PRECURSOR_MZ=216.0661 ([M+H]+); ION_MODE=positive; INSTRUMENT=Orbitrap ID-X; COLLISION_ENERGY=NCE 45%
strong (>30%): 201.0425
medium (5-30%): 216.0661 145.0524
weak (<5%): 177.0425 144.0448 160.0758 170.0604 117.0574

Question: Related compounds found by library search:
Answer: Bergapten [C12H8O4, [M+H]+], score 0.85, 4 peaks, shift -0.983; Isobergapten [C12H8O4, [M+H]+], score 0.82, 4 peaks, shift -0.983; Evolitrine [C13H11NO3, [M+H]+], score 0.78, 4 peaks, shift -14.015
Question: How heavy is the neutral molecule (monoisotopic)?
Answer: 215.0582
Question: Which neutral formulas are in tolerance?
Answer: C5H15ClN3O2P (-1.0 ppm), C7H12F3NOS (-1.6 ppm), C6H15Cl2N3O (-1.8 ppm), C9H10FNO4 (-2.6 ppm), C12H9NO3 (+2.7 ppm); 6 CHNOPSFCl formulas within 5 ppm
Question: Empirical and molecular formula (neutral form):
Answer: C12H9NO3
Question: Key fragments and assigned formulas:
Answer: 201.0425 C11H7NO3+
Question: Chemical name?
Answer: Robustine
Question: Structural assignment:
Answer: COc1c2ccoc2nc2c(O)cccc12
Question: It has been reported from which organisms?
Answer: Zanthoxylum simulans, Zanthoxylum avicennae, Haplophyllum vulcanicum, Zanthoxylum wutaiense, among others
